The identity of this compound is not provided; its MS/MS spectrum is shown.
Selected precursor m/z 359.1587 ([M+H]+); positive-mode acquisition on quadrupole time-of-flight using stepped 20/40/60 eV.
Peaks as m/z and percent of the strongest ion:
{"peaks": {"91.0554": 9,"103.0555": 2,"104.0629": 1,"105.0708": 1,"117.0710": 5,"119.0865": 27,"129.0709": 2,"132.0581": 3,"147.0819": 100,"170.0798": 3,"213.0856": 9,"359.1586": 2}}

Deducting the [M+H]+ adduct from the precursor gives 359.1587 - 1.0073 = 358.1514 Da.
10 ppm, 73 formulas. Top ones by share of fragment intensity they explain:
C12H19FN8O4 +0.3 ppm, 100%
C14H22F4N2O4 -0.4 ppm, 100%
C17H21F3N2O3 +2.8 ppm, 100%
C15H18N8O3 +3.5 ppm, 100%
C19H22N2O5 -4.0 ppm, 100%
C15H18N8O3 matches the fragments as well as C17H21F3N2O3; still, the formula is C17H21F3N2O3 (+2.8 ppm, RDBE 7).
So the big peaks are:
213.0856 C7H12F3N2O2+, loss of C10H10O
117.0710 C6H10FO+, loss of C11H12F2N2O2
The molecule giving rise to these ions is O1CCN(C(=O)NC2CCOc3c(C)cccc32)C(C)C1C(F)(F)F (C17H21F3N2O3).
